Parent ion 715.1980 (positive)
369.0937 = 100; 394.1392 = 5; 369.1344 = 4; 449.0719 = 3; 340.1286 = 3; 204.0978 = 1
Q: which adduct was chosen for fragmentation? [2M+Na]+
Formula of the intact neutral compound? C17H13F3N4O
Exercise: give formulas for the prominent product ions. 369.0937 C17H13F3N4NaO+
Which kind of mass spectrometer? Bruker timsTOF Pro 2
Which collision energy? 40 eV
CCS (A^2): 257.2
